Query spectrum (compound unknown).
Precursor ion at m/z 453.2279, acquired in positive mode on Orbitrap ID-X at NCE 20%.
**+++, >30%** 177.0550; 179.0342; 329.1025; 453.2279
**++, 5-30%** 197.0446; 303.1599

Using [M+H]+, the arithmetic 453.2279 - 1.0073 gives 452.2206 Da for M.
With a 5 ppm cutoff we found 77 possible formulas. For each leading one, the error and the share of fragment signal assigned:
C20H32N6O4S +0.1 ppm, 96%
C27H32O6 +1.6 ppm, 100%
C25H34F2O3S +2.1 ppm, 100%
Result: C27H32O6 (+1.6 ppm, RDBE 12). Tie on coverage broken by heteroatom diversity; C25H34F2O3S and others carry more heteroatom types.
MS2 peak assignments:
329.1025 C18H17O6+, loss of C9H16
303.1599 C18H23O4+, loss of C9H10O2
179.0342 C9H7O4+, loss of C18H26O2
177.0550 C10H9O3+, loss of C17H24O3
Likely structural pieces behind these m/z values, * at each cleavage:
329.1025 *Cc1c(O)cc(OC)c2c1OC(c1ccc(O)cc1OC)CC2=O
303.1599 *Oc1c(CC(CC=C(C)C)C(=C)C)c(O)cc(OC)c1C(*)=O
177.0550 *C(=O)CC(*)c1ccc(O)cc1OC
Everything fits (2S)-2'-methoxykurarinone, C27H32O6, SMILES C=C(C)C(CC=C(C)C)Cc1c(O)cc(OC)c2c1OC(c1ccc(O)cc1OC)CC2=O.
Origin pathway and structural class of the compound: Shikimates and Phenylpropanoids > Flavonoids > Flavanones
